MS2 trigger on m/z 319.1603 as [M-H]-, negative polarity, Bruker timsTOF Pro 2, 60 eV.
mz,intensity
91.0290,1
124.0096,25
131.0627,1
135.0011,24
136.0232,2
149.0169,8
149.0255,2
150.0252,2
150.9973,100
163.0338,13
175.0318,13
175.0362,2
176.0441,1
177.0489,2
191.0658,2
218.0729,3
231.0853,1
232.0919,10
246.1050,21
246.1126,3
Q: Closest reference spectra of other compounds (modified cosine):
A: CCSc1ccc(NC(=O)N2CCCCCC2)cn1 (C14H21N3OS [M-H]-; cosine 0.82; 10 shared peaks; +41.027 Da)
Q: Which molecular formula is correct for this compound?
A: C16H24N4OS
Q: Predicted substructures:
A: tertiary amine, urea, thioether, pyridine, pyrrolidine
Q: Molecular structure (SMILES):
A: CCSc1ccc(NC(=O)N2CCC3CCC(C2)N3C)cn1
